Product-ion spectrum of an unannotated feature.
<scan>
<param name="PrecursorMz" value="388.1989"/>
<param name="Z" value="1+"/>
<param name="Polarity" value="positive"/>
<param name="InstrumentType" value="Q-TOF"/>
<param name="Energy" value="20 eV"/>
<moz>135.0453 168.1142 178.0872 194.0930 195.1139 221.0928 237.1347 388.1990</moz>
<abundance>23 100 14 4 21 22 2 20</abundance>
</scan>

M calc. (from [M+H]+): 388.1989 - 1.0073 = 387.1916 Da
At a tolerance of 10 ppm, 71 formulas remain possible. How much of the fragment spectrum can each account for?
C16H26FN5O5 -0.4 ppm, 100%
C17H30N3O5P -1.8 ppm, 100%
C19H25N5O4 +2.5 ppm, 100%
C14H26ClN9O2 +4.7 ppm, 100%
C13H26N9O3P +5.2 ppm, 100%
Tied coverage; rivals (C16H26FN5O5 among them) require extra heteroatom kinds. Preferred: C19H25N5O4, +2.5 ppm, RDBE 10.
With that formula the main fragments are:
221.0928 C11H13N2O3+, loss of C8H13N3O
195.1139 C10H15N2O2+, loss of C9H11N3O2
194.0930 C9H12N3O2+, loss of C10H14N2O2
178.0872 C10H12NO2+, loss of C9H14N4O2
168.1142 C8H14N3O+, loss of C11H12N2O3
135.0453 C8H7O2+, loss of C11H19N5O2; methylenedioxybenzyl or methoxybenzoyl
We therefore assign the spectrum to COc1cccc(C(=O)NCCNC(=O)Nc2cnn(CC3CCCO3)c2)c1, a compound of formula C19H25N5O4.
